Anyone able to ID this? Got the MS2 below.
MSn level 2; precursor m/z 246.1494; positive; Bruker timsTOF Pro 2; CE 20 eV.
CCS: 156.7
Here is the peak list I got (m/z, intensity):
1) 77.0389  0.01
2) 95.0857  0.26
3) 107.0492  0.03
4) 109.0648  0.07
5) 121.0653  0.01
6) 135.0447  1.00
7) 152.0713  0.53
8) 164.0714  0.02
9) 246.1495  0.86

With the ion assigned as [M+H]+, the free molecule has mass 246.1494 - 1.0073 = 245.1421.
Formula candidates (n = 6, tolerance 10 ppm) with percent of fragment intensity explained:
C8H19N7S -0.6 ppm, 94%
C15H19NO2 +2.2 ppm, 100%
C10H20ClN5 +5.7 ppm, 44%
Of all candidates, C15H19NO2 explains the product ions best (+2.2 ppm, RDBE 7).
Top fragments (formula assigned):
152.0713 C8H10NO2+, loss of C7H10
135.0447 C8H7O2+, loss of C7H13N; methylenedioxybenzyl or methoxybenzoyl
109.0648 C7H9O+, loss of C8H11NO
95.0857 C7H11+, loss of C8H9NO2
Pretty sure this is rac-N-[(1R,6S)-bicyclo[4.1.0]heptan-2-yl]-3-methoxybenzamide, C15H19NO2, SMILES COc1cccc(C(=O)NC2CCCC3CC32)c1.
